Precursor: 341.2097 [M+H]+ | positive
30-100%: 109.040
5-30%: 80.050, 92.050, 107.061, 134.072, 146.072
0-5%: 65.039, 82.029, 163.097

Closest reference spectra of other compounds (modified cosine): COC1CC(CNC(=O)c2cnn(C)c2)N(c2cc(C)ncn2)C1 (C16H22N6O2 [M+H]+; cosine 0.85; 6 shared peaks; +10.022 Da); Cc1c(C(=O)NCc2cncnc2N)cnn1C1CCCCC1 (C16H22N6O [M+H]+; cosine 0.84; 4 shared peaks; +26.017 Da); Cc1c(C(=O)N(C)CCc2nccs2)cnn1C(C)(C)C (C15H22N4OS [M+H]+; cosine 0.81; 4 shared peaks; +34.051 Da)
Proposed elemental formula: C18H24N6O
Which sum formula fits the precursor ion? C18H25N6O+
Determine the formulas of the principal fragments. 146.072 C8H8N3+; 134.072 C7H8N3+; 109.040 C5H5N2O+
How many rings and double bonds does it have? 10
What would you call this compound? 5-methyl-N-({6-methyl-[1,2,4]triazolo[4,3-a]pyridin-3-yl}methyl)-1-(pentan-3-yl)-1H-pyrazole-4-carboxamide
Assigned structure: CCC(CC)n1ncc(C(=O)NCc2nnc3ccc(C)cn23)c1C
Which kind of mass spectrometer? Bruker timsTOF Pro 2
Collision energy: 60 eV
CCS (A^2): 190.2
